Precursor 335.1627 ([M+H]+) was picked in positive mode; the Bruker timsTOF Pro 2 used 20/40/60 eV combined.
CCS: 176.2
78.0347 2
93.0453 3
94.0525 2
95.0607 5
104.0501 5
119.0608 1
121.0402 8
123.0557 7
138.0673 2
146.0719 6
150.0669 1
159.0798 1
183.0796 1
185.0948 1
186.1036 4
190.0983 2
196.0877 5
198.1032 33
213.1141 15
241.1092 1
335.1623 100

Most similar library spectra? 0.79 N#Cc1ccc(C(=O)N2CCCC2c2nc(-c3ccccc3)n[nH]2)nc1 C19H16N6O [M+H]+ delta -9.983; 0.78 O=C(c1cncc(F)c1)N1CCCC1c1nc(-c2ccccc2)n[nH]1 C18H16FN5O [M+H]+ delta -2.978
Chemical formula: C18H18N6O
Elemental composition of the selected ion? C18H19N6O+
Assigned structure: Cc1nnccc1C(=O)N1CCCC1c1nc(-c2ccccc2)n[nH]1
What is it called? 3-methyl-4-[2-(3-phenyl-1H-1,2,4-triazol-5-yl)pyrrolidine-1-carbonyl]pyridazine
